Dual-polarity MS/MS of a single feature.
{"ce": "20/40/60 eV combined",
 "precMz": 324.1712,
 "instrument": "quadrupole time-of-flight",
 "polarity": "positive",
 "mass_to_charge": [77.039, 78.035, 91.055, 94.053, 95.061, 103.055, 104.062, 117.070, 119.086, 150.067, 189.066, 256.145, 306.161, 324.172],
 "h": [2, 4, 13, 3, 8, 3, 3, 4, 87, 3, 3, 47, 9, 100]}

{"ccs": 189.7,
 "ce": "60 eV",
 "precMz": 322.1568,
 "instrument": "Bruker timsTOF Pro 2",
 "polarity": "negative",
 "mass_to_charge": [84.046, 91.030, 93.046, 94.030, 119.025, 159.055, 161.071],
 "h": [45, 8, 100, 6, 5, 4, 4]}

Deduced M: 323.1639 from 324.1712 as [M+H]+, 323.1641 from 322.1568 as [M-H]-.
1. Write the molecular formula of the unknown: C19H21N3O2
2. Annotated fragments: from the [M-H]- precursor, 161.071 C9H9N2O-, 119.025 C6H3N2O-, 93.046 C5H5N2-, 91.030 C5H3N2-, 84.046 C4H6NO-
3. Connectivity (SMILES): Cc1cc(C)cc(CNC(=O)c2ccnc(NC(=O)C3CC3)c2)c1
